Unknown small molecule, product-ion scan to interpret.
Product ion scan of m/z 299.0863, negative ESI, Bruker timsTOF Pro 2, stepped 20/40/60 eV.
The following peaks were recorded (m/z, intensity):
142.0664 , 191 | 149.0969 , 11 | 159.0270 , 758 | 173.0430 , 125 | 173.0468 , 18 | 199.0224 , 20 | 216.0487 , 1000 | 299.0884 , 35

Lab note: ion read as [M-H]-, so M = 299.0863 + 1.0073 = 300.0936 Da.
Mass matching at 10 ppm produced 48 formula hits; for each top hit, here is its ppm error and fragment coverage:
C16H16N2O2S +1.1 ppm, 100%
C11H17ClN6S +3.9 ppm, 100%
C13H14F2N2O4 +4.7 ppm, 100%
C9H13FN8OS +6.2 ppm, 100%
Coverage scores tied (C16H16N2O2S, C11H17ClN6S); formula set to C16H16N2O2S (+1.1 ppm, RDBE 10).
What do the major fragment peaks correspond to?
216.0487 C12H10NOS-, loss of C4H5NO
173.0430 C11H9S-, loss of C5H6N2O2
159.0270 C10H7S-, loss of C6H8N2O2
Bond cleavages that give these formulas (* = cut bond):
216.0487 *NC(=O)CSc1ccc2ccccc2c1
173.0430 *CSc1ccc2ccccc2c1
159.0270 *Sc1ccc2ccccc2c1
So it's C=CCNC(=O)NC(=O)CSc1ccc2ccccc2c1, which fits C16H16N2O2S.
